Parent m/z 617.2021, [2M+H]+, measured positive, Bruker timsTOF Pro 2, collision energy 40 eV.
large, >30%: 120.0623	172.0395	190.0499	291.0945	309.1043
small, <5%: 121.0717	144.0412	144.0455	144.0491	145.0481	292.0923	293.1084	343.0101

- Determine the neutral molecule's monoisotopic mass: 308.0972
- Formula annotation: C15H14F2N2O3
- Propose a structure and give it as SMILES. O=C(c1cc2ccccc2c(=O)[nH]1)N1CC(F)(F)CC1CO
